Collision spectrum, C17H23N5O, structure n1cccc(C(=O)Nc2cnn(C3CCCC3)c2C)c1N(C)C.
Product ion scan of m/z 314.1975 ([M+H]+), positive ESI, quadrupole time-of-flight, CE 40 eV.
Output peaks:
m/z	rel_int
78.0342	56
80.0501	28
92.0499	42
94.0656	43
121.0765	174
122.0601	32
149.0714	1000
228.1247	58
